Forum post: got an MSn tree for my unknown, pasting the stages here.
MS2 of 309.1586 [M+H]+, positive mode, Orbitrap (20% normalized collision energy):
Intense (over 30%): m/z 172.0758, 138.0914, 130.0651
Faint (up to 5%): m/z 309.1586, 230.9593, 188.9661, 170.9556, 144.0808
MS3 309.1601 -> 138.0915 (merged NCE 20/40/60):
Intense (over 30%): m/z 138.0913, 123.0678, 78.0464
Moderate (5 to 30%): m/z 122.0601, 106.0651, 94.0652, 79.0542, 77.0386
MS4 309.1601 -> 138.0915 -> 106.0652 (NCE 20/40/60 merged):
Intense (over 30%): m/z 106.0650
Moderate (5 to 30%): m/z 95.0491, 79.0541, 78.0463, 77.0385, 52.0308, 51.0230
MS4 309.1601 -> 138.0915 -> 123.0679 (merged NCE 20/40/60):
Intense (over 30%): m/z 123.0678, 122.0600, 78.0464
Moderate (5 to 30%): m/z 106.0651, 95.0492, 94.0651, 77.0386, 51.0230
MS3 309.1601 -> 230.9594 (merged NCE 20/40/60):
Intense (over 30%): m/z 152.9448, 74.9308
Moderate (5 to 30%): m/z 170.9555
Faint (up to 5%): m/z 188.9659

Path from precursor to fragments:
C19H21N2O2+ -(C11H9NO)-> C8H12NO+ -(CH4O)-> C7H8N+
C19H21N2O2+ -(C11H9NO)-> C8H12NO+ -(CH3)-> C7H9NO+
Formula	C19H20N2O2
Smiles	COc1ccc(C)cc1NC(=O)CCc1cccc2[nH]ccc12
Name	3-(1H-INDOL-4-YL)-N-(2-METHOXY-5-METHYLPHENYL)PROPANAMIDE
